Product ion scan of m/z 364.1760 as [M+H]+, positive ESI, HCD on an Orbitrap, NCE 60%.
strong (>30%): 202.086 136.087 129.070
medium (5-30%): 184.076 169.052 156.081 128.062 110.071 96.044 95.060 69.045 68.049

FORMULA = C20H21N5O2
SMILES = Cc1cccc(Oc2ccc(C(=O)NC3CCc4nnc(C)n4C3)nc2)c1
NAME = N-{3-methyl-5H,6H,7H,8H-[1,2,4]triazolo[4,3-a]pyridin-6-yl}-5-(3-methylphenoxy)pyridine-2-carboxamide
